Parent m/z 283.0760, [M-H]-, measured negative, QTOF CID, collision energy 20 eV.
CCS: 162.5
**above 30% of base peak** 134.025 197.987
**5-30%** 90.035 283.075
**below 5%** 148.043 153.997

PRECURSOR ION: C12H15N2O4S-
NEUTRAL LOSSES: C5H11N (piperidine) to 197.987
FORMULA: C12H16N2O4S
SMILES: O=C(O)c1cccc(NS(=O)(=O)N2CCCCC2)c1
